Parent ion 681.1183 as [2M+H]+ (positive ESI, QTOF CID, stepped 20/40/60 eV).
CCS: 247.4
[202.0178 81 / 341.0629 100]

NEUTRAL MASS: 340.0551
FORMULA: C14H16N2O4S2
SMILES: CNS(=O)(=O)c1cc(C(=O)N2CCc3sccc3C2)c(C)o1
